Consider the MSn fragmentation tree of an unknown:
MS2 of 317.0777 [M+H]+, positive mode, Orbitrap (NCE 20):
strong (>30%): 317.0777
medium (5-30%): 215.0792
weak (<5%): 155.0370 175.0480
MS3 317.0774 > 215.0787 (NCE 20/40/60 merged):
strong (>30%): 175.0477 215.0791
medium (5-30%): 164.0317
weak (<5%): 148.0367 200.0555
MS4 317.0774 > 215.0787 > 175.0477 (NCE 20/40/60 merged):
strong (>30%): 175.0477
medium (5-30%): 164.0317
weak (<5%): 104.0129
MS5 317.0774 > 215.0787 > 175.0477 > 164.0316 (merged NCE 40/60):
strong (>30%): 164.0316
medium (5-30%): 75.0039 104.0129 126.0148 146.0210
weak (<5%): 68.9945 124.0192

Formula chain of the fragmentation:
C13H13ClF3N4+ -(C3H3ClN2)-> C10H10F3N2+ -(C3H4)-> C7H6F3N2+
1. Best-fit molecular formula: C13H12ClF3N4
2. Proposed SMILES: FC(F)(F)c1ccc(N2CC(Cn3cc(Cl)cn3)C2)nc1
